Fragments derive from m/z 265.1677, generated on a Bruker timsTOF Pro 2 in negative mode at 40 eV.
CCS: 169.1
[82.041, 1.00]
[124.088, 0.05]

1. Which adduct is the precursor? [M-H]-
2. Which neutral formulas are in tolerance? C13H22N4O2 (+2.6 ppm), C11H27N2O3P (-3.6 ppm), C8H23ClN8 (+5.8 ppm); 6 CHNOPSFCl formulas within 10 ppm
3. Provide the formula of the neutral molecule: C13H22N4O2
4. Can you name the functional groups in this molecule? urea; pyrazole
5. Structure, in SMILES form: CC(C)n1nccc1NC(=O)NC1(C)CCOCC1
